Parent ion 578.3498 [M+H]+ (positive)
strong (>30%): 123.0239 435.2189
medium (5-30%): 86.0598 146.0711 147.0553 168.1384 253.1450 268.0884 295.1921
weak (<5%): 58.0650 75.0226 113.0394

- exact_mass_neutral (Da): 577.3428
- What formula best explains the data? C33H44FN5O3
- Label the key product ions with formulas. 435.2189 C25H28FN4O2+, 295.1921 C18H23N4+, 268.0884 C15H11FN3O+, 168.1384 C10H18NO+, 123.0239 C7H4FO+, 86.0598 C4H8NO+, 75.0226 C6H3+, 58.0650 C3H8N+
- How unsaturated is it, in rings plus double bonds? 14
- Which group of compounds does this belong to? Benzene and substituted derivatives / Benzoic acids and derivatives
- Deduced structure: c1c(CN2CCC(C(C)(C)O)CC2)ccc2nc(NC(=O)c3ccc(F)cc3)n(C3CCC(C(=O)NC(C)C)CC3)c12
- Identify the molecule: Belizatinib
- Instrument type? Orbitrap ID-X, MSn scans merged into one pseudo-MS2
- Energy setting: merged NCE 20/30/40/60
